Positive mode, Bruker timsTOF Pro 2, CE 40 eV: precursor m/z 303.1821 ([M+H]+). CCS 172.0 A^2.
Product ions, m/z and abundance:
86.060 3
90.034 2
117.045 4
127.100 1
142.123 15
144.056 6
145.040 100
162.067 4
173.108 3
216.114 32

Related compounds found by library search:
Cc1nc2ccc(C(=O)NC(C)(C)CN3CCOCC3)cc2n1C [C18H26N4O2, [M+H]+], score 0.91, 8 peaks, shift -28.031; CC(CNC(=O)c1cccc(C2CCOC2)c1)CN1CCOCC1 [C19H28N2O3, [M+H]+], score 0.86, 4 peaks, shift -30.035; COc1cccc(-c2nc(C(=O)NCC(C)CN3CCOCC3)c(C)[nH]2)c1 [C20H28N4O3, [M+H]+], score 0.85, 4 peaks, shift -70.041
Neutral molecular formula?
C16H22N4O2
What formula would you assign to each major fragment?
216.114 C12H14N3O+; 162.067 C8H8N3O+; 145.040 C8H5N2O+; 144.056 C8H6N3+; 142.123 C8H16NO+
Neutral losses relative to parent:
C4H9NO (morpholine) to 216.114
Unsaturation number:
8
What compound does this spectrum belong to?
N-[2-methyl-1-(morpholin-4-yl)propan-2-yl]pyrazolo[1,5-a]pyridine-3-carboxamide
Predicted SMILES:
C1COCCN1CC(C)(C)NC(=O)c1cnn2ccccc12
